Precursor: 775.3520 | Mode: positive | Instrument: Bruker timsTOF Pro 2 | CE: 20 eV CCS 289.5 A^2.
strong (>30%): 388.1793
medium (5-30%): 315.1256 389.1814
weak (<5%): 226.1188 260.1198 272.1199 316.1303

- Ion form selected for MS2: [2M+H]+
- Mass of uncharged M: 387.1707
- What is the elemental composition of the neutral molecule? C19H22FN5O3
- Write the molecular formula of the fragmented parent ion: C38H45F2N10O6+
- How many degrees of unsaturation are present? 11
- List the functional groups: lactam, urea, benzene ring, pyrazole, aryl fluoride
- Suggested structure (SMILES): c1cc(-n2cc(C3C(CNC(=O)N4CCCO4)CC(=O)N3C)cn2)ccc1F
